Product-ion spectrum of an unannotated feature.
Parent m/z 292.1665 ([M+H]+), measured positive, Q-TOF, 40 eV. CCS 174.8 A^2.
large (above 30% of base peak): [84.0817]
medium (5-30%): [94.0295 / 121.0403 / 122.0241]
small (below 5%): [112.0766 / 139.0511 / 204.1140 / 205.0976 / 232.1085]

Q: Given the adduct [M+H]+, what is the neutral mass? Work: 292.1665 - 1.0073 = 291.1592 Da.
A 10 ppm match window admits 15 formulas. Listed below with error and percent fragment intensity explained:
C8H21N9OS +0.8 ppm, 86%
C15H21N3O3 +3.2 ppm, 100%
C13H18FN7 -5.3 ppm, 90%
C9H22N7O2P +6.7 ppm, 86%
C8H18FN9O2 +8.5 ppm, 86%
Annotation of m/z 122.0241 as C6H4NO2+ requires C15H21N3O3; C13H18FN7 cannot supply it.
The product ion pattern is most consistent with C15H21N3O3 (mass error +3.2 ppm, RDBE 7).
Peak-by-peak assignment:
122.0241 C6H4NO2+, loss of C9H18N2O
121.0403 C6H5N2O+, loss of C9H17NO2
112.0766 C6H10NO+, loss of C9H12N2O2
94.0295 C5H4NO+, loss of C10H18N2O2
84.0817 C5H10N+, loss of C10H12N2O3
The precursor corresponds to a C15H21N3O3 species with structure CC(C)Oc1cccc(C(=O)NC2CCCCNC2=O)n1.
Because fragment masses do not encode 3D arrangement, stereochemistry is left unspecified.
